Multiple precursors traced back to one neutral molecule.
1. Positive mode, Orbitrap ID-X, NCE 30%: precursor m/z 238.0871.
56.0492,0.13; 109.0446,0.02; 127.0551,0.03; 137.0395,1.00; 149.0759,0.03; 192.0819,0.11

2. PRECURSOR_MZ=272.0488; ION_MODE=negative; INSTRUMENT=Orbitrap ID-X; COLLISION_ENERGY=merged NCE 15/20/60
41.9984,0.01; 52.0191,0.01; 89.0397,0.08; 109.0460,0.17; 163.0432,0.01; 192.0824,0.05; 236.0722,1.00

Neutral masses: 237.0798 from 238.0871 as [M+H]+, 237.0794 from 272.0488 as [M+Cl]-.
Molecular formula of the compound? C12H12FNO3
Label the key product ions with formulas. from the [M+Cl]- precursor, 236.0722 C12H11FNO3-; 192.0824 C11H11FNO-; 109.0460 C7H6F-; 89.0397 C7H5-
SMILES: Cc1cc(F)cc(C(=O)NC2(C(=O)O)CC2)c1
